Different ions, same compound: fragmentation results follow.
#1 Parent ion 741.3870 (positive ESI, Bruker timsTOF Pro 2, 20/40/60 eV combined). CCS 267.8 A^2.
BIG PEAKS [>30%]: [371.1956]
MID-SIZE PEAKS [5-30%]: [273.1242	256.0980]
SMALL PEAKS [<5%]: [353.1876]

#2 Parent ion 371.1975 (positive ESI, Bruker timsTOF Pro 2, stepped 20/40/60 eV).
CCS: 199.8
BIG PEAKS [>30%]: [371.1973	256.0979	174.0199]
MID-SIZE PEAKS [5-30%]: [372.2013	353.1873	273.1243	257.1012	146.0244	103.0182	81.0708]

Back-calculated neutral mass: 370.1899 from 741.3870 as [2M+H]+; 370.1902 from 371.1975 as [M+H]+.
1. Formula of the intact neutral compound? C21H26N2O4
2. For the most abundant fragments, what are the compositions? from the [2M+H]+ precursor, 371.1956 C21H27N2O4+, 273.1242 C15H17N2O3+, 256.0980 C15H14NO3+
3. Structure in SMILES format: c1cc(C(=O)NCCC2CCCO2)cc2c1C(=O)N(C1CCCCC1)C2=O
